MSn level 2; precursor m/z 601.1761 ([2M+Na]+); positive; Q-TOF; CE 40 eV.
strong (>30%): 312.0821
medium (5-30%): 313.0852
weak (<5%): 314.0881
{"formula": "C13H14F3NO3", "rdbe": "6"}
